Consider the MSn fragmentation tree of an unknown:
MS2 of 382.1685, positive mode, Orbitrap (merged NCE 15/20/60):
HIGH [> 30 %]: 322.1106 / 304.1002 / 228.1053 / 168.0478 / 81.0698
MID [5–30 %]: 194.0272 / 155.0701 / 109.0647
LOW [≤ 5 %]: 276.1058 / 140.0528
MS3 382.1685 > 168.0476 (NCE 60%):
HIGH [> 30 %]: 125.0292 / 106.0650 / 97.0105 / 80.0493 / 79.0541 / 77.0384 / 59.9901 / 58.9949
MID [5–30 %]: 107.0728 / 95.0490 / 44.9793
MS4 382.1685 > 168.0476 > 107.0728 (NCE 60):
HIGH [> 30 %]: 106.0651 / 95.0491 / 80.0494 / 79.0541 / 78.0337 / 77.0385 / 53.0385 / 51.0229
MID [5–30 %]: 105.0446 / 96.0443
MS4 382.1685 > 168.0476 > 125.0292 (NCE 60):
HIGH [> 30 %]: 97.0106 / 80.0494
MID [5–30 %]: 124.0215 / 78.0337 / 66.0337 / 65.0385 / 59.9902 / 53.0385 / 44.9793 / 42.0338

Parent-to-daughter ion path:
C19H28NO5S+ -(C11H18O4)-> C8H10NOS+ -(CHOS)-> C7H9N+
C19H28NO5S+ -(C11H18O4)-> C8H10NOS+ -(C2H3O)-> C6H7NS+
1. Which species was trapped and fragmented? [M+H]+
2. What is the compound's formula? C19H27NO5S
3. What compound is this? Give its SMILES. CCc1c(C)sc(NC(=O)C2CCCCC2C(=O)O)c1C(=O)OC(C)C
